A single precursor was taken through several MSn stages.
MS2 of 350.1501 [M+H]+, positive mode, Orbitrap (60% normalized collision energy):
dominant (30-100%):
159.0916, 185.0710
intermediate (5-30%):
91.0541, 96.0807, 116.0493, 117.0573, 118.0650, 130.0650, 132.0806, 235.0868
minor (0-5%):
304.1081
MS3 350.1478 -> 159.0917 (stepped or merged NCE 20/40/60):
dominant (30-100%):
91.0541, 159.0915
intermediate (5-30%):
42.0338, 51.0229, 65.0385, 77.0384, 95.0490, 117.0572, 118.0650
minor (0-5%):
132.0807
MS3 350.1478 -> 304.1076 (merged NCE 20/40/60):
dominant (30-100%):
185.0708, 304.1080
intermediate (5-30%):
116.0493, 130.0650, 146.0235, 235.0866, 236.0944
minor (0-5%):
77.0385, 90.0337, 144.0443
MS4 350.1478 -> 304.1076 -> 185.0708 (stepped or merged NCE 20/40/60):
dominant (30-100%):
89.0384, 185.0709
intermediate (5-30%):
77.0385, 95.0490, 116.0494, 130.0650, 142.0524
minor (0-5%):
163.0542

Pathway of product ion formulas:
C20H20N3O3+ -(C10H9NO3)-> C10H11N2+
C20H20N3O3+ -(C2H6O)-> C18H14N3O2+ -(C7H5NO)-> C11H9N2O+
Q: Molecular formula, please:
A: C20H19N3O3
Q: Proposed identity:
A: ETHYL 3-(3-METHYL-1-PHENYL-1H-PYRAZOLE-5-AMIDO)BENZOATE
Q: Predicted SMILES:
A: CCOC(=O)c1cccc(NC(=O)c2cc(C)nn2-c2ccccc2)c1
